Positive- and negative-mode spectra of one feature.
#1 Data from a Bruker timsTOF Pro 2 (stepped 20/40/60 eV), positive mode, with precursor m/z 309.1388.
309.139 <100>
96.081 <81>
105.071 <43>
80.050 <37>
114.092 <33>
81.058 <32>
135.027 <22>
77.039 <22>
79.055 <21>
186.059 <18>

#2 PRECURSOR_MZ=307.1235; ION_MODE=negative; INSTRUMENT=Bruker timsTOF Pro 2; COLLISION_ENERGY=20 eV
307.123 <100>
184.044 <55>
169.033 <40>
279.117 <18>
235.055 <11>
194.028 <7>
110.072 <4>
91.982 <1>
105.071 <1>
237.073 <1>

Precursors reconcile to 308.1315 from 309.1388 as [M+H]+; 308.1308 from 307.1235 as [M-H]-.
1. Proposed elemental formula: C14H20N4O2S
2. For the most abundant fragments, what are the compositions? from the [M-H]- precursor, 184.044 C8H10NO2S-, 169.033 C8H9O2S-, 110.072 C5H8N3-
3. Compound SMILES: CCc1ccccc1S(=O)(=O)NCc1cn(C(C)C)nn1
4. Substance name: 2-ethyl-N-{[1-(propan-2-yl)-1H-1,2,3-triazol-4-yl]methyl}benzene-1-sulfonamide
